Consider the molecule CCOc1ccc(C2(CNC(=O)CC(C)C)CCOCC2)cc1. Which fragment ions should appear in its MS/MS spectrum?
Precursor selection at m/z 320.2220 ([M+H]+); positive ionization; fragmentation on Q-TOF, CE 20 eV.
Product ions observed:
85.065 (I=46) C5H9O+
96.082 (I=62) C6H10N+
97.065 (I=190) C6H9O+
102.092 (I=499) C5H12NO+
114.092 (I=135) C6H12NO+
135.082 (I=108) C9H11O+
145.066 (I=109) C10H9O+
168.139 (I=115) C10H18NO+
173.097 (I=638) C12H13O+
175.112 (I=174) C12H15O+
189.128 (I=67) C13H17O+
198.150 (I=535) C11H20NO2+
201.128 (I=708) C14H17O+
219.139 (I=1000) C14H19O2+
236.165 (I=164) C14H22NO2+
320.223 (I=635) C19H30NO3+
